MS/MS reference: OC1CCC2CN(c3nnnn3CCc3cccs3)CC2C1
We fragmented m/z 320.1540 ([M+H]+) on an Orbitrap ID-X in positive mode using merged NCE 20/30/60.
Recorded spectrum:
m/z,Intensity,annotation
44.979,0.06,
67.054,0.17,C5H7+
77.038,0.04,C6H5+
78.046,0.03,C6H6+
79.054,0.07,C6H7+
93.069,0.02,C7H9+
95.049,0.12,C6H7O+
95.085,0.05,C7H11+
97.010,0.03,C5H5S+
111.026,1.00,C6H7S+
124.112,0.03,C8H14N+
140.107,0.02,C8H14NO+
149.107,0.18,
167.118,0.09,
302.144,0.15,C15H20N5S+
320.154,0.43,C15H22N5OS+
